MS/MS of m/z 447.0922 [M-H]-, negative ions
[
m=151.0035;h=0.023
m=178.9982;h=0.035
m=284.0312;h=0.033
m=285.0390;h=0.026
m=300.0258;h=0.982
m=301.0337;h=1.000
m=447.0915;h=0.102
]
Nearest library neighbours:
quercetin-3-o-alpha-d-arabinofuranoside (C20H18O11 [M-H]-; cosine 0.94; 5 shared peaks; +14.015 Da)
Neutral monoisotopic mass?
448.1006
What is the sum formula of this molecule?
C21H20O11
Diagnostic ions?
151.0035 = flavonoid A-ring RDA ion (1,3A-)
NP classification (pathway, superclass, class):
Shikimates and Phenylpropanoids > Flavonoids
What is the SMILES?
CC1OC(Oc2c(-c3ccc(O)c(O)c3)oc3cc(O)cc(O)c3c2=O)C(O)C(O)C1O
What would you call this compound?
quercitrin
Which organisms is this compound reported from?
Hypericum perforatum, Malus pumila, Malus domestica, among others
Which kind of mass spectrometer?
Orbitrap ID-X
CE:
30% (normalized)
